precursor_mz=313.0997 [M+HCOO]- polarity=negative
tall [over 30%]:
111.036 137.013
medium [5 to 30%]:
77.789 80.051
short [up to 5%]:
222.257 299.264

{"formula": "C16H13FN2O", "precursor_ion": "C17H14FN2O3-", "groups": "amide; benzene ring; pyridine; aryl fluoride", "smiles": "c1(NC(=O)C2C3Cc4ccccc4C32)ccc(F)nc1", "instrument": "Bruker timsTOF Pro 2", "collision_energy": "40 eV", "ccs": "229.7"}
